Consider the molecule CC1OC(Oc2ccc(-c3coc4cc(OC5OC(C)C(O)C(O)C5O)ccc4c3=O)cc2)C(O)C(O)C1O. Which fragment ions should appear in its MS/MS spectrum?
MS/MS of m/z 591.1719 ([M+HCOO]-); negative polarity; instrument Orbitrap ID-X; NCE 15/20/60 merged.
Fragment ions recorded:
No.        Peak m/z   Relative   annotation
1          44.9978    7          CHO2-
2          252.0417   100        C15H8O4-
3          253.0494   23         C15H9O4-
4          399.1065   83
